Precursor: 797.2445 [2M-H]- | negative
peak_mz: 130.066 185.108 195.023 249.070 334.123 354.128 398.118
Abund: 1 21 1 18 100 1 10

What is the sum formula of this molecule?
C17H22FN3O5S
Fragment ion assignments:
334.123 C16H20N3O3S-
Q: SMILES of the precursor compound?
C12CCN(S(=O)(=O)c3cc(C)cc(C(=O)O)c3F)CC1NC(=O)N2C(C)C
Which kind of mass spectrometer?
Bruker timsTOF Pro 2
CE:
40 eV
CCS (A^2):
276.5
